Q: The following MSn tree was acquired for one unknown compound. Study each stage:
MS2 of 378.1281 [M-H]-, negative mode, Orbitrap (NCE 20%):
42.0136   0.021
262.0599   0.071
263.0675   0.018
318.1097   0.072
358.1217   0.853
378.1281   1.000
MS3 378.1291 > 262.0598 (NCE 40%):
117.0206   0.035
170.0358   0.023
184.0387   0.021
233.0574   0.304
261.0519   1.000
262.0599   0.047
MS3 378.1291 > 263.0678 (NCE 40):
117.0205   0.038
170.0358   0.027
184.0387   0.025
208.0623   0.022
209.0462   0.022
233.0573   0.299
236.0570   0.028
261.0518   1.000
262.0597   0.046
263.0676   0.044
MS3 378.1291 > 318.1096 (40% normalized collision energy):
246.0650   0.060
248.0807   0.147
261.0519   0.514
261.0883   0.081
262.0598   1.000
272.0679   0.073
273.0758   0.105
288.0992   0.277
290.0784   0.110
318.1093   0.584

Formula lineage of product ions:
C16H15F3N7O- -(C3H8F3N)-> C13H7N6O-
C16H15F3N7O- -(F3H3)-> C16H12N7O-
FORMULA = C16H16F3N7O
SMILES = c1(NCC2CNCCO2)cc(Nc2cnc(C#N)cn2)ncc1C(F)(F)F
